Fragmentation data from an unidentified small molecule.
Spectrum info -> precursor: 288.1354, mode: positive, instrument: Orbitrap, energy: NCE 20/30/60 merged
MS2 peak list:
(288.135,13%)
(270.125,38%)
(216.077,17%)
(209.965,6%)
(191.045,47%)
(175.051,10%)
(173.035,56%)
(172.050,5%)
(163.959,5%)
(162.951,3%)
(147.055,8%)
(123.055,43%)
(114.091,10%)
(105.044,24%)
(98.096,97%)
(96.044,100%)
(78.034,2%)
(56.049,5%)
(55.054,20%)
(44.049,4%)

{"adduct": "[M+H]+", "neutral_mass": "287.1270", "precursor_ion": "C15H18N3O3+", "fragments": "270.125 C15H16N3O2+, 216.077 C11H10N3O2+, 175.051 C9H7N2O2+, 173.035 C9H5N2O2+, 114.091 C6H12NO+, 98.096 C6H12N+, 96.044 C5H6NO+, 55.054 C4H7+", "neutral_losses": "H2O (water) to 270.125", "formula": "C15H17N3O3", "rdbe": "9", "groups": "amide; alcohol; pyridine; pyrimidine", "smiles": "O=C(c1cnc2ccccn2c1=O)N(CCO)C1CCC1", "name": "N-cyclobutyl-N-(2-hydroxyethyl)-4-oxo-4H-pyrido[1,2-a]pyrimidine-3-carboxamide"}
